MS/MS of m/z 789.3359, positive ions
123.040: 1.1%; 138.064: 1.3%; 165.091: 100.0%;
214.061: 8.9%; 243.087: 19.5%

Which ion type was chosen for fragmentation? [2M+H]+
exact_mass_neutral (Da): 394.1641
What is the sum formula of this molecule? C21H22N4O4
Note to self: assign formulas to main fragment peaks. 243.087 C12H11N4O2+, 214.061 C11H8N3O2+, 165.091 C10H13O2+
Translate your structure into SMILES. CCOc1cc(CNC(=O)c2cc(C(N)=O)n(-c3ccccc3)n2)ccc1OC
Assigned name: N3-[(3-ethoxy-4-methoxyphenyl)methyl]-1-phenyl-1H-pyrazole-3,5-dicarboxamide
Which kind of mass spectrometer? Bruker timsTOF Pro 2
CE: 40 eV
Collision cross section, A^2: 275.6
